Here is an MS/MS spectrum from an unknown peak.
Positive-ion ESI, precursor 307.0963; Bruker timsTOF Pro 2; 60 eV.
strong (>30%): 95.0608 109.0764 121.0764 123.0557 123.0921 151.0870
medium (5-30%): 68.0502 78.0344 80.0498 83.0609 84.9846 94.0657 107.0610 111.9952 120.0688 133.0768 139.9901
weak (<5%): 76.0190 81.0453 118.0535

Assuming [M+H]+, what neutral mass results? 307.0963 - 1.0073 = 306.0890 Da.
Of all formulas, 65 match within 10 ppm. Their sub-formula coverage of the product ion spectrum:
C11H16ClFN4O3 -1.5 ppm, 97%
C14H15ClN4O2 +2.2 ppm, 97%
C13H15N4O3P +2.8 ppm, 95%
C12H20ClN2O3P -3.2 ppm, 97%
Both C14H15ClN4O2 and C11H16ClFN4O3 account for the product ions equally. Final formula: C14H15ClN4O2 (+2.2 ppm, RDBE 9).
Reading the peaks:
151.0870 C8H11N2O+, loss of C6H5ClN2O
123.0921 C7H11N2+, loss of C7H5ClN2O2
123.0557 C6H7N2O+, loss of C8H9ClN2O
121.0764 C7H9N2+, loss of C7H7ClN2O2
109.0764 C6H9N2+, loss of C8H7ClN2O2
107.0610 C6H7N2+, loss of C8H9ClN2O2
95.0608 C5H7N2+, loss of C9H9ClN2O2
Fragment-to-structure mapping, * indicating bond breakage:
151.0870 *C1(c2nc(C)c[nH]2)CCOC1
Final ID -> Cc1c[nH]c(C2(NC(=O)c3ccncc3Cl)CCOC2)n1 | C14H15ClN4O2
The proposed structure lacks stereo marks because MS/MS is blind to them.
